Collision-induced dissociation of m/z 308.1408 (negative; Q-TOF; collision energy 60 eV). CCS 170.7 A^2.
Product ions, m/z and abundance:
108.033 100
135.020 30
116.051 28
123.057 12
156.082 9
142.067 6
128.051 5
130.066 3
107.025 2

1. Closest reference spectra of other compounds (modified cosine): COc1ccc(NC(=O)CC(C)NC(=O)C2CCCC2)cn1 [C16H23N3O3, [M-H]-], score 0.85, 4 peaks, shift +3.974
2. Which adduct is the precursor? [M-H]-
3. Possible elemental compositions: C9H21FN7O2P (+0.8 ppm), C18H19N3O2 (+1.1 ppm), C10H23N5O4S (+3.2 ppm), C11H16FN9O (+6.1 ppm), C12H21F2N3O4 (-6.3 ppm); 27 CHNOPSFCl formulas within 10 ppm
4. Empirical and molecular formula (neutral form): C18H19N3O2
5. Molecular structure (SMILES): Cn1cc(NC(=O)CCCc2c[nH]c3ccccc23)ccc1=O
